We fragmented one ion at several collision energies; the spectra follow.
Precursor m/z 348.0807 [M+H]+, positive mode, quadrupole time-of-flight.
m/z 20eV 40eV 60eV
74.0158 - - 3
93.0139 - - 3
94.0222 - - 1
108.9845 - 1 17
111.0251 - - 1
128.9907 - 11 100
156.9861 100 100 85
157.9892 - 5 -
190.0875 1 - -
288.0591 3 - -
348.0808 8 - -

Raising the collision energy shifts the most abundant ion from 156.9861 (C7H3ClFO+) to 128.9907 (C6H3ClF+).
Question: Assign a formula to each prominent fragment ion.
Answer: 156.9861 C7H3ClFO+; 128.9907 C6H3ClF+
Question: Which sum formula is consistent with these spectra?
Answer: C18H15ClFNO3
Question: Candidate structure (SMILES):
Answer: C(=O)(c1ccc(F)cc1Cl)N1CCC(C(=O)OC)c2ccccc21
